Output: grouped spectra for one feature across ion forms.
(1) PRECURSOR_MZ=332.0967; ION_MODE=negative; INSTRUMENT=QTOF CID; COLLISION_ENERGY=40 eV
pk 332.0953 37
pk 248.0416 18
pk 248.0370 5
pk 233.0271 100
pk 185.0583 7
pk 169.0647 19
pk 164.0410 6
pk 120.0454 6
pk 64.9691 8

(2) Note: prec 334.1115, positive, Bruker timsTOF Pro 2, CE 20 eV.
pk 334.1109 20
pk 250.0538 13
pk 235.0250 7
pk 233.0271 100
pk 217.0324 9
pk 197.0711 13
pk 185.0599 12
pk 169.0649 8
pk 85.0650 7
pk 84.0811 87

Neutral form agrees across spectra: 333.1040 from 332.0967 as [M-H]-; 333.1042 from 334.1115 as [M+H]+.
Give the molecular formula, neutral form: C17H19NO4S. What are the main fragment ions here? from the [M+H]+ precursor, 250.0538 C12H12NO3S+; 233.0271 C12H9O3S+; 217.0324 C12H9O2S+; 169.0649 C12H9O+; 84.0811 C5H10N+. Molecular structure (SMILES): O=S(=O)(NCC1CCCO1)c1ccc(Oc2ccccc2)cc1. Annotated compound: N-[(oxolan-2-yl)methyl]-4-phenoxybenzene-1-sulfonamide.
